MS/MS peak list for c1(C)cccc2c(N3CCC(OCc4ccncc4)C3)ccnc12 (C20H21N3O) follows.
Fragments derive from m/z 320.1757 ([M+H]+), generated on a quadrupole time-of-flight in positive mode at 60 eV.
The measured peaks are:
- above 30% of base peak: 156.0688, 171.0922
- 5-30%: 143.0735, 144.0811, 157.0892, 170.0863, 183.0926, 227.1184
Collision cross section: 166.9
